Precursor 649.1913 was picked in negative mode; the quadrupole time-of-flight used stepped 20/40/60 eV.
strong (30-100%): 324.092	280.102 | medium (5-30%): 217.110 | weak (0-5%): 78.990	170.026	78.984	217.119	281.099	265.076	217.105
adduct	[2M-H]-
neutral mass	325.0984
formula	C15H19NO5S
fragments	324.092 C15H18NO5S-, 280.102 C14H18NO3S-
smiles	O=S(C)(=O)c1cc(NC(=O)CC(C)C2CC2)cc(C(=O)O)c1
name	3-(3-cyclopropylbutanamido)-5-methanesulfonylbenzoic acid
